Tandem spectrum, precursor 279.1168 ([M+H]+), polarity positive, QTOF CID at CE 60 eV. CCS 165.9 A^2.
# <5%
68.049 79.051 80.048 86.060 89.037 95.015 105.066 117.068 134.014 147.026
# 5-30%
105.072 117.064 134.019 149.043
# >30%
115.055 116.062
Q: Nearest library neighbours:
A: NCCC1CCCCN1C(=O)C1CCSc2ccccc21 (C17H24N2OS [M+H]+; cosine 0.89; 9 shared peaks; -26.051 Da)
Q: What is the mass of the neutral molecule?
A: 278.1089
Q: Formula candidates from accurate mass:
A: C8H17F3N2O5 (+2.0 ppm), C14H18N2O2S (+2.2 ppm), C9H13F3N6O (-2.8 ppm), C19H15FO (-4.2 ppm), C12H20FO4P (+4.3 ppm); 28 CHNOPSFCl formulas within 10 ppm
Q: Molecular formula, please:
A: C14H18N2O2S
Q: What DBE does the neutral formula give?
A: 7
Q: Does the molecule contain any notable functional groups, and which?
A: amide; alcohol; secondary amine; thioether; benzene ring; pyrrolidine
Q: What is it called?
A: N-(3,4-dihydro-2H-1-benzothiopyran-4-yl)-4-hydroxypyrrolidine-2-carboxamide
Q: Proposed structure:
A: O=C(NC1CCSc2ccccc21)C1CC(O)CN1
